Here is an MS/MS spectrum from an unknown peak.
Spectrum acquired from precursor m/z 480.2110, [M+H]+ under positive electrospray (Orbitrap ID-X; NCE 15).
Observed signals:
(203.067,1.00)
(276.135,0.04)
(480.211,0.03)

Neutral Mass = 479.2020
Precursor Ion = C27H28F2N3O3+
Fragments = 276.135 C14H18N3O3+; 203.067 C13H9F2+
Formula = C27H27F2N3O3
Rdbe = 15
Groups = ester, amide, methoxy, tertiary amine, benzene ring, piperazine, aryl fluoride
Smiles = COC(=O)c1ccccc1NC(=O)CN1CCN(C(c2ccc(F)cc2)c2ccc(F)cc2)CC1
